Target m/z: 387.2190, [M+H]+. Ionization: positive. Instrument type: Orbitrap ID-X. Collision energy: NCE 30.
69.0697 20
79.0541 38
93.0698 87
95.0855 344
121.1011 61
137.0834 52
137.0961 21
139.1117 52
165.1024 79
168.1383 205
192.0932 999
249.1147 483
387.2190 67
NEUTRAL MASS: 386.2118
FORMULA: C21H27FN4O2
FRAGMENTS: 249.1147 C12H14FN4O+; 192.0932 C10H11FN3+; 95.0855 C7H11+
RDBE: 10
SMILES: C1CC2(CCCC2NCC(=O)Nc2cc(C)nn2-c2ccc(F)cc2)CCO1
